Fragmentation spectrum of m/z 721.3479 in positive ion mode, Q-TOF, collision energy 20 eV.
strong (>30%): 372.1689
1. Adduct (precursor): [2M+Na]+
2. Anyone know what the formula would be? C21H23N3O2
3. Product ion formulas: 372.1689 C21H23N3NaO2+
